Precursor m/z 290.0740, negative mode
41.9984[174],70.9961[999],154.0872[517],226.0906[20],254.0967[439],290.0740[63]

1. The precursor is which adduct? [M+Cl]-
2. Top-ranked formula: C11H17N3O2S
3. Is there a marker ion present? 41.9984 = cyanate
4. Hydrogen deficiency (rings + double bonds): 5
5. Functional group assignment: amide; alcohol
6. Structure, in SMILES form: Cc1nnsc1C(=O)NCC1(O)CCCCC1
7. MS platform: Orbitrap ID-X, MSn scans merged into one pseudo-MS2
8. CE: stepped or merged NCE 15/20/40/60
